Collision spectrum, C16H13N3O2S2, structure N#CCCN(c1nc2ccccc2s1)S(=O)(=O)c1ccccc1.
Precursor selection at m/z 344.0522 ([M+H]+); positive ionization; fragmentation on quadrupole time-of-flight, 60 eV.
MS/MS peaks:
m/z: 202.0434 175.0343 175.0206 152.0213 150.0254 149.0308 136.0223 123.0143 118.0532 106.0534 96.0031 77.0389
RA: 0.02 0.04 0.03 0.05 1.00 0.03 0.02 0.34 0.04 0.03 0.18 0.39
ion: [C10H8N3S+] - - - [C7H6N2S+] - [C7H6NS+] [C6H5NS+] - - [C5H4S+] [C6H5+]
CCS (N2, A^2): 172.3
